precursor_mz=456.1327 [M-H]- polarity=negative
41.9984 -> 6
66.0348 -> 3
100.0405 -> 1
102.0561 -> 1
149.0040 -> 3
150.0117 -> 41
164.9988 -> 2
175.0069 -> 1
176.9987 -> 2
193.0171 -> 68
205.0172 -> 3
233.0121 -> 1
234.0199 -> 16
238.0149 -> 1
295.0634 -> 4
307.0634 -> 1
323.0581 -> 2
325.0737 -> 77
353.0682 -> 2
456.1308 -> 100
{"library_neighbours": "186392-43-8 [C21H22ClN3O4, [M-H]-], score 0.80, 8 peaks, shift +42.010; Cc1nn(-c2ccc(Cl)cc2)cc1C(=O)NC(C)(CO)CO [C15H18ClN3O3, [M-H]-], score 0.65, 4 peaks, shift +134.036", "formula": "C23H24ClN3O5", "class": "Indolecarboxylic acids and derivatives", "name": "Ingliforib", "smiles": "O=C(NC(Cc1ccccc1)C(O)C(=O)N1CC(O)C(O)C1)c1cc2cc(Cl)ccc2[nH]1", "instrument": "Orbitrap ID-X", "collision_energy": "merged NCE 20/30/60"}
